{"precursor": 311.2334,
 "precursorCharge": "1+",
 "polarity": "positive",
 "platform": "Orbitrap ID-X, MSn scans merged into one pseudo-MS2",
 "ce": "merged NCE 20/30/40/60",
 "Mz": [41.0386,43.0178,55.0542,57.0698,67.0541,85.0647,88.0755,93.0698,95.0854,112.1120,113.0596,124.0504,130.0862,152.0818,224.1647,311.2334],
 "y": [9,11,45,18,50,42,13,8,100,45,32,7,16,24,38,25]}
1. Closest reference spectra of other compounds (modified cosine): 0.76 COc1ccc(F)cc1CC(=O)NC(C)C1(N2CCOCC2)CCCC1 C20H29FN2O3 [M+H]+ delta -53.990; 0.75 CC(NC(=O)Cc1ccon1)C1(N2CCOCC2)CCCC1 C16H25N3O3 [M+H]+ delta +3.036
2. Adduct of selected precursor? [M+H]+
3. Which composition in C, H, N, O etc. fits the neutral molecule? C17H30N2O3
4. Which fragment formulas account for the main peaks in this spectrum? 112.1120 C7H14N+, 95.0854 C7H11+, 67.0541 C5H7+
5. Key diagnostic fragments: 57.0698 = butyl cation
6. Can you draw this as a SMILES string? O=C(NCC1(N2CCOCC2)CCCCC1)C1CCCOC1
